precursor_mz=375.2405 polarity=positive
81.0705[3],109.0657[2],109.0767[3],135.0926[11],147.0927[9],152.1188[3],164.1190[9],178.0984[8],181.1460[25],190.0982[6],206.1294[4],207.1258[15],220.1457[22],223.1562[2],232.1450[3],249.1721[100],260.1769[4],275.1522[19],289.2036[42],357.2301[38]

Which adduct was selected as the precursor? [M+H]+. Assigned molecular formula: C20H30N4O3. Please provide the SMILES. Cn1cncc1C1CN(C(=O)CC2(O)CCCC2)CC1CNC(=O)C1CC1. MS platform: Bruker timsTOF Pro 2. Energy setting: 40 eV. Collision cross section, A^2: 195.8.
